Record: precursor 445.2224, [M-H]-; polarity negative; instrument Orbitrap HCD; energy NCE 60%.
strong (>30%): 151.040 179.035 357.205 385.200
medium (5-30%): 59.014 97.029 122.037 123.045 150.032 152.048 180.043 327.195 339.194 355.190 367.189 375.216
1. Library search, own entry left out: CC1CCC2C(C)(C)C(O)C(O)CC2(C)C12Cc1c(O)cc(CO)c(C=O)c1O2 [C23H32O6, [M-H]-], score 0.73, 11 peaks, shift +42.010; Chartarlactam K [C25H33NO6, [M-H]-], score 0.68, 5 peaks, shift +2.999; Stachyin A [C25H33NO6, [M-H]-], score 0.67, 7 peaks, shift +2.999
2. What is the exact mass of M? 446.2305
3. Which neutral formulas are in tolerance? C16H31ClF4N8 (+0.1 ppm), C25H34O7 (-1.7 ppm), C16H28F2N10O3 (-3.8 ppm); 72 CHNOPSFCl formulas within 5 ppm
4. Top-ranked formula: C25H34O7
5. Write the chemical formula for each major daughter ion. 180.043 C9H8O4-; 179.035 C9H7O4-; 152.048 C8H8O3-; 151.040 C8H7O3-; 59.014 C2H3O2-
6. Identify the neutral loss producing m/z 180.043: C16H25O3
7. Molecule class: Organoheterocyclic compounds / Benzofurans
8. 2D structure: CC(=O)OC1C(O)CC2(C)C(CCC(C)C23Cc2c(O)cc(CO)c(C=O)c2O3)C1(C)C
9. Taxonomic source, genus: Stachybotrys
